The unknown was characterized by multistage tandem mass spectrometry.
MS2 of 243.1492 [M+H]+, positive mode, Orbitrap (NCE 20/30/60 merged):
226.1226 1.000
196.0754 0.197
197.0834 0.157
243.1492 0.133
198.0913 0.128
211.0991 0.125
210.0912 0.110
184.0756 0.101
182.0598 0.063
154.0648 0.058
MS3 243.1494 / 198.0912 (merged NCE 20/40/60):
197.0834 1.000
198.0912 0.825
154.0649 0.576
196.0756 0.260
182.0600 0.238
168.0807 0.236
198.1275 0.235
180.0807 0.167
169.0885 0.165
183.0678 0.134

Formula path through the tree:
C15H19N2O+, minus C2H7N gives C13H12NO+
Suggest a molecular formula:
C15H18N2O
Q: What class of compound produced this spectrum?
Quinolines and derivatives / Quinolones and derivatives
Biosynthetic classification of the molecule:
Alkaloids > Pseudoalkaloids
2D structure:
CC=C1C2C=C(C)CC1(N)c1ccc(=O)[nH]c1C2
Give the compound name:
Huperzine A
Has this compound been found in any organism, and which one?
Huperzia serrata, Phlegmariurus varius, among others
